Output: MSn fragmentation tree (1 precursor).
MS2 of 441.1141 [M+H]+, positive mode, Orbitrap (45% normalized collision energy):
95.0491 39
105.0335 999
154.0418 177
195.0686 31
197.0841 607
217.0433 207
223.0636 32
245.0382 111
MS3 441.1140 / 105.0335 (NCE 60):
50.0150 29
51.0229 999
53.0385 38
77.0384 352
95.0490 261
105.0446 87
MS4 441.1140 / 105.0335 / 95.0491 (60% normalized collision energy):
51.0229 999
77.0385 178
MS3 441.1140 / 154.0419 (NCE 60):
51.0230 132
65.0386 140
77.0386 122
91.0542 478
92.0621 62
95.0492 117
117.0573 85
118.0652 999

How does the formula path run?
C22H22ClN4O2S+, minus C15H17ClN4OS gives C7H5O+
C22H22ClN4O2S+, minus C14H13N3O2S gives C8H9ClN+
{"formula": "C22H21ClN4O2S", "smiles": "O=C(Nc1nc(CC(=O)N2CCN(c3ccccc3Cl)CC2)cs1)c1ccccc1"}
